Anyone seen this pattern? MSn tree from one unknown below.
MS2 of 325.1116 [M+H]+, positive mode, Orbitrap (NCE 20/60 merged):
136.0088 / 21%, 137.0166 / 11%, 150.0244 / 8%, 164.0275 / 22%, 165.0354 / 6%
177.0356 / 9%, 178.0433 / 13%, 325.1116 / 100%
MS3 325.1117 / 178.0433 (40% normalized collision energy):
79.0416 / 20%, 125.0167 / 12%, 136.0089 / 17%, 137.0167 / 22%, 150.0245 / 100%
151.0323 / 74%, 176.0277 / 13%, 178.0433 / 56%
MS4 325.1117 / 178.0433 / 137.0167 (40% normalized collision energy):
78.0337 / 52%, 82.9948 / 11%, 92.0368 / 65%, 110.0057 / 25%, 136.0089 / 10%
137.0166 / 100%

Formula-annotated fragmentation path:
C17H17N4OS+, minus C9H9NO gives C8H8N3S+, minus C2H3N gives C6H5N2S+
Provide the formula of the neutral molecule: C17H16N4OS. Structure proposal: c1nccc2sc(N3CCN(Cc4ccccc4)C(=O)C3)nc12.
